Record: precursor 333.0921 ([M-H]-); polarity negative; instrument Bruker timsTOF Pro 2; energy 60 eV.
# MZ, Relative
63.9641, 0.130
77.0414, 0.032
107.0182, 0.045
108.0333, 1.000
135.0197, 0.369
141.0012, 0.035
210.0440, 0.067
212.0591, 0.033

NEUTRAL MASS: 334.0987
PRECURSOR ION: C16H17N2O4S-
FRAGMENTS: 135.0197 C6H3N2O2-; 108.0333 C5H4N2O-; 63.9641 O2S-
FORMULA: C16H18N2O4S
RDBE: 9
GROUPS: amide, methoxy, benzene ring, pyridine
SMILES: COc1ccc(NC(=O)c2ccccc2S(=O)(=O)C(C)C)cn1
